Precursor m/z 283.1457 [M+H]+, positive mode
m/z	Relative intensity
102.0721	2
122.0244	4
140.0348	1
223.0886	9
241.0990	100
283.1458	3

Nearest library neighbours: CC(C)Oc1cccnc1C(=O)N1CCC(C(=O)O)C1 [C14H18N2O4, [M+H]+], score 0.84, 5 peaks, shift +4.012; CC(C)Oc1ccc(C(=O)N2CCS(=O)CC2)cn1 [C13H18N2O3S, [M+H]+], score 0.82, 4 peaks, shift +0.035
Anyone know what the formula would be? C14H19FN2O3
Enter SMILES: CC(C)Oc1cc(C(=O)N2CC(F)CC2CO)ccn1
Instrument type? Bruker timsTOF Pro 2
Which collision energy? 20 eV
Collision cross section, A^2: 166.7
